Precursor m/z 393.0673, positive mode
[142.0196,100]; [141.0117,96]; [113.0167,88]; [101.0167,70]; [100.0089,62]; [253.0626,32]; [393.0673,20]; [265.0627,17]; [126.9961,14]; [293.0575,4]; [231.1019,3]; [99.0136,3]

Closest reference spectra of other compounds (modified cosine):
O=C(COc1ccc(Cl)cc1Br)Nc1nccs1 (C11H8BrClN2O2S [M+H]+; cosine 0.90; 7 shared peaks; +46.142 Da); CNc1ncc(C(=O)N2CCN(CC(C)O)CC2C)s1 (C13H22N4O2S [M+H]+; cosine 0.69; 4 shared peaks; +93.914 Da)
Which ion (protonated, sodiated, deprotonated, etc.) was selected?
[M+H]+
Proposed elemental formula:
C18H17ClN2O4S
Give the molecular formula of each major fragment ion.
142.0196 C5H6N2OS+; 141.0117 C5H5N2OS+; 113.0167 C4H5N2S+; 101.0167 C3H5N2S+; 100.0089 C3H4N2S+
Write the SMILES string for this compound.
C(CC)Cc1cc(=O)oc2cc(OCC(=O)Nc3nccs3)c(Cl)cc12
Which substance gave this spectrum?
2-[(4-butyl-6-chloro-2-oxo-2H-chromen-7-yl)oxy]-N-(1,3-thiazol-2-yl)acetamide
Which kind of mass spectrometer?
Orbitrap ID-X
Which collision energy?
NCE 30
